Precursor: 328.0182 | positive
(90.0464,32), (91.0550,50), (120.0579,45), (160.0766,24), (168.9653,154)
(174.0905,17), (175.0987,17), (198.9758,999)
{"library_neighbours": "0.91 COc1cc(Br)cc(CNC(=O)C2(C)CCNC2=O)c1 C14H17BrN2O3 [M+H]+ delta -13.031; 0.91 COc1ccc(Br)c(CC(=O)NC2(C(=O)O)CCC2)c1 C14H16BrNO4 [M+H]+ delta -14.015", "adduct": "[M+H]+", "neutral_mass": "327.0106", "formula": "C13H14BrNO4", "groups": "carboxylic acid; amide; methoxy; benzene ring; aryl bromide", "smiles": "COc1ccc(Br)c(CC(=O)NC2(C(=O)O)CC2)c1", "instrument": "Bruker timsTOF Pro 2", "collision_energy": "40 eV", "ccs": "161.0"}
